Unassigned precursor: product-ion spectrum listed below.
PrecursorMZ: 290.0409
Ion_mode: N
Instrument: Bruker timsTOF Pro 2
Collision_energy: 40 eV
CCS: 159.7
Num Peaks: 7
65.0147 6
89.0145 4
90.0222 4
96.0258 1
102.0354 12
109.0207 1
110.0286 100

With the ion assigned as [M-H]-, the free molecule has mass 290.0409 + 1.0073 = 291.0482.
Formula: C13H10FN3O2S, +1.4 ppm, RDBE 10 (one of 49 candidates at 10 ppm).
What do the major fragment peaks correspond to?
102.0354 C7H4N-, loss of C6H5FN2O2S
90.0222 C5H2N2-, loss of C8H7FNO2S
89.0145 C5HN2-, loss of C8H8FNO2S
Substructures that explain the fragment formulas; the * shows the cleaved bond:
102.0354 *c1ccc(C#N)cc1
90.0222 *Nc1ccncc1*
89.0145 *Nc1ccncc1*
Spectrum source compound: N#Cc1ccc(CS(=O)(=O)Nc2ccncc2F)cc1, C13H10FN3O2S.
